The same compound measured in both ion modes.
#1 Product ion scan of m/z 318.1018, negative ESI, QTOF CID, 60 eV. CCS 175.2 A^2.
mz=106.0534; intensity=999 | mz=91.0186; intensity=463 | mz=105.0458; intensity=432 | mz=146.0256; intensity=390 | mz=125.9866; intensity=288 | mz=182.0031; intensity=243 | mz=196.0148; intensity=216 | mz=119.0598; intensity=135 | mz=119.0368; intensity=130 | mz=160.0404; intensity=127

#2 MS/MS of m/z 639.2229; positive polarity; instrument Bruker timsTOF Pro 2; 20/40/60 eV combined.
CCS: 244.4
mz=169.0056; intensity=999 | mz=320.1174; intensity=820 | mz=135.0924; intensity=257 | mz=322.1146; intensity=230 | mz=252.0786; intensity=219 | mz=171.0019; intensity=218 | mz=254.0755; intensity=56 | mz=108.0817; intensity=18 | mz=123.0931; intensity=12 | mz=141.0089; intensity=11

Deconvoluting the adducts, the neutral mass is 319.1091 from 318.1018 as [M-H]-; 319.1078 from 639.2229 as [2M+H]+.
Best-fit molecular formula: C16H18ClN3O2
Major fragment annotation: from the [M-H]- precursor, 182.0031 C8H5ClNO2-; 146.0256 C8H4NO2-; 106.0534 C6H6N2-; 105.0458 C6H5N2-; 91.0186 C6H3O-
Report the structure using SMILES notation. COc1cc(C(=O)N2CCCCC2c2cn[nH]c2)ccc1Cl
